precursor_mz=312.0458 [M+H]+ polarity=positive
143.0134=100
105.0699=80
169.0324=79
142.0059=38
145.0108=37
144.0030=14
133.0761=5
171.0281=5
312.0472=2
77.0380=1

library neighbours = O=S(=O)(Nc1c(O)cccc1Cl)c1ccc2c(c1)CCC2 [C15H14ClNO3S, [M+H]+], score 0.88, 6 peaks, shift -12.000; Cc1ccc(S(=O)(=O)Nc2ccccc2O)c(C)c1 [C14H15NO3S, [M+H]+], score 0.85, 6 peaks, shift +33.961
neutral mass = 311.0383
formula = C14H14ClNO3S
groups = phenol; aniline nitrogen; sulfonamide; benzene ring; aryl chloride
name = N-(5-chloro-2-hydroxyphenyl)-3,4-dimethylbenzene-1-sulfonamide
smiles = Cc1ccc(S(=O)(=O)Nc2cc(Cl)ccc2O)cc1C
instrument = Bruker timsTOF Pro 2
collision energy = 20 eV
ccs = 171.9
